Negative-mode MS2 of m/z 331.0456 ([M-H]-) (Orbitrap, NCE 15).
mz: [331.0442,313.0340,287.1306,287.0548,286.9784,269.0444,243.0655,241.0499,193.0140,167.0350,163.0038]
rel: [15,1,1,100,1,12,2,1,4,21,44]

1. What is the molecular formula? C16H12O8
2. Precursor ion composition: C16H11O8-
3. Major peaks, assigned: 287.0548 C15H11O6-, 269.0444 C15H9O5-, 193.0140 C9H5O5-, 167.0350 C8H7O4-, 163.0038 C8H3O4-
4. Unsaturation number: 11
5. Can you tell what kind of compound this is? Benzophenones
6. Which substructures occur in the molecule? carboxylic acid, ester, ketone, phenol, methoxy, benzene ring
7. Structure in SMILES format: COC(=O)c1cc(O)c(C(=O)c2c(O)cccc2C(=O)O)c(O)c1
